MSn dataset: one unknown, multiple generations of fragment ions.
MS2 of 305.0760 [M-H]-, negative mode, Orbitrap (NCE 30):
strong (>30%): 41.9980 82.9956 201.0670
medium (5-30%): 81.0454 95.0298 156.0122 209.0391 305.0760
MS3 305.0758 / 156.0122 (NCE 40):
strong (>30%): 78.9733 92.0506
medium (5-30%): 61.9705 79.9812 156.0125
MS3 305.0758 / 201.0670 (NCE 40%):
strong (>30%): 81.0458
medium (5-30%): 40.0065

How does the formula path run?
C15H14FN2O2S-, minus C4H5FS gives C11H9N2O2-
formula: C15H15FN2O2S
smiles: O=C(NCCCNC(=O)c1ccccc1F)c1cccs1
